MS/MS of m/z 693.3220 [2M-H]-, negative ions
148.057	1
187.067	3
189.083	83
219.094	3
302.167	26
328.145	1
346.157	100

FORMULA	C18H22FN3O3
PRECURSOR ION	C36H43F2N6O6-
SMILES	Cc1nn(-c2ccc(F)cc2)c(C)c1C(=O)NC(CC(C)C)C(=O)O
INSTRUMENT	Bruker timsTOF Pro 2
COLLISION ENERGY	60 eV
CCS	260.5
